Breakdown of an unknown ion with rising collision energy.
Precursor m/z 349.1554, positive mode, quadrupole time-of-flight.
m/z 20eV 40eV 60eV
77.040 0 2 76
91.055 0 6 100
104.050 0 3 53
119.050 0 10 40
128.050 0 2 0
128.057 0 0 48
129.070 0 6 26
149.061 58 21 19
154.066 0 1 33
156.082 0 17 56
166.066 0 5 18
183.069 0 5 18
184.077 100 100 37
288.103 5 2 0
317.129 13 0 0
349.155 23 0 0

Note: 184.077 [C12H10NO+] is the top peak at low CE, replaced by 91.055 [C7H7+] once the energy is high.
Question: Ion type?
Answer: [M+H]+
Question: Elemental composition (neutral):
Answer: C21H20N2O3
Question: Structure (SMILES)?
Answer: COCc1ccccc1C(=O)NCc1ccc(Oc2ccccc2)nc1
Question: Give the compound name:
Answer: 2-(methoxymethyl)-N-[(6-phenoxypyridin-3-yl)methyl]benzamide
